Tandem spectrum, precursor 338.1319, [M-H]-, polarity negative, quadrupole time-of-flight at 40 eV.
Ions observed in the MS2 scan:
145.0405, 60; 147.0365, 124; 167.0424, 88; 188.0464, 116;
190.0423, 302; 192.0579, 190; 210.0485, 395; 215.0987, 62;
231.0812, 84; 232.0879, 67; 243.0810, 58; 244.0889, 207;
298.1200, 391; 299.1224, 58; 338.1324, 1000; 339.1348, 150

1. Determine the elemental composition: C16H19F2N3O3
2. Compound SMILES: O=C(NC1(CCO)CCOCC1)c1cccc2[nH]c(C(F)F)nc12
